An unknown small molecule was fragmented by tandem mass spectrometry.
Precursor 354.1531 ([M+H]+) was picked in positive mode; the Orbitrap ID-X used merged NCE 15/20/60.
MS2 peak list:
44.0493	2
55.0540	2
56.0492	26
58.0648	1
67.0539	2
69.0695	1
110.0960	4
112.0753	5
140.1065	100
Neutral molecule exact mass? 353.1463. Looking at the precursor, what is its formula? C16H19F3N5O+. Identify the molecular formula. C16H18F3N5O. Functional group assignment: tertiary amine; benzene ring; morpholine; trifluoromethyl. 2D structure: FC(F)(F)c1ccc(-n2nnnc2CN2CCOC3(CCC3)C2)cc1.
